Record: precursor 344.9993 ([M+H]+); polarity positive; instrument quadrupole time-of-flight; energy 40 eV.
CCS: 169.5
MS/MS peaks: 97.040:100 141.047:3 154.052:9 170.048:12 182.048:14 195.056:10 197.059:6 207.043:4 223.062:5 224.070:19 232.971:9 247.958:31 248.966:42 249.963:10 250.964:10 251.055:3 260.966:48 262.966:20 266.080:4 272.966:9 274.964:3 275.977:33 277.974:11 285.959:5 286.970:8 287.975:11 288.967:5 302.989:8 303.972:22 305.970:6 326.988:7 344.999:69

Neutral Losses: C2H3N (acetonitrile) to 303.972
Formula: C14H9BrN4O2
Groups: nitrile, benzene ring, pyridine, aryl bromide
Name: 6-bromo-1-[(5-methyl-1,2,4-oxadiazol-3-yl)methyl]-4-oxo-1,4-dihydroquinoline-3-carbonitrile
Smiles: Cc1nc(Cn2cc(C#N)c(=O)c3cc(Br)ccc32)no1
